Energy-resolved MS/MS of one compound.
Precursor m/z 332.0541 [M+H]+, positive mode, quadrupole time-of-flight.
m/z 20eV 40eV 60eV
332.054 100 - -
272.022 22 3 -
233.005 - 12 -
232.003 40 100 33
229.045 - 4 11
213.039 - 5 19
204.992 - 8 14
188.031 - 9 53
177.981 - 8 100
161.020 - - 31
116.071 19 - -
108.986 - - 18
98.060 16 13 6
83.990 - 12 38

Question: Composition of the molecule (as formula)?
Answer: C10H8F3N7OS
Question: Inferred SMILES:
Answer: COCc1nnc(Sc2cc(C(F)(F)F)nc3ncnn23)[nH]1
